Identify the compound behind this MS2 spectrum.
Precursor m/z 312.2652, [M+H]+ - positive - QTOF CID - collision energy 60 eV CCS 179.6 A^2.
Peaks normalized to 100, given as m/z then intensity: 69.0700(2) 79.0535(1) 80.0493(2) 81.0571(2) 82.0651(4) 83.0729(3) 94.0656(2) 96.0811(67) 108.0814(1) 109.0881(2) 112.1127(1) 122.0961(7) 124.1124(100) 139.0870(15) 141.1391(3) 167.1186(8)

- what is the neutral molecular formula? C17H33N3O2
- Structure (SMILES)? CC(C)C(O)C(C)(C)CNC(=O)NC1CCN2CCCCC12
